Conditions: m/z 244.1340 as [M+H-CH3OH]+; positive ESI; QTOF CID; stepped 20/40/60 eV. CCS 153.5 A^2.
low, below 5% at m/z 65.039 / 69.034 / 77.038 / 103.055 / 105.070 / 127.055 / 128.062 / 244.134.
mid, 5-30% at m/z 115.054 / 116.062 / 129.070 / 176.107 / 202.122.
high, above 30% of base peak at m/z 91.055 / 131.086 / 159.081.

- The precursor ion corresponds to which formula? C15H18NO2+
- Which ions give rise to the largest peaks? 159.081 C11H11O+, 131.086 C10H11+, 91.055 C7H7+
- Deduce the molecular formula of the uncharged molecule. C16H21NO3
- rdbe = 7
- Functional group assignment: ester, amide, methoxy, benzene ring
- Propose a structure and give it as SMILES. COC(=O)CC(C)NC(=O)C1(c2ccccc2C)CC1
